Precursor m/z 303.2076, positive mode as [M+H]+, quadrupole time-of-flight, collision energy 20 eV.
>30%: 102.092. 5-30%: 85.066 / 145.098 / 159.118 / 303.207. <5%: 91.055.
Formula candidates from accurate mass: C18H26N2O2 (+3.0 ppm), C17H31ClO2 (-3.1 ppm), C13H27ClN6 (+5.8 ppm); 12 CHNOPSFCl formulas within 10 ppm
Molecular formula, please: C18H26N2O2
Inferred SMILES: O=C(NC1CCOCC1)NC1(Cc2ccccc2)CCCC1
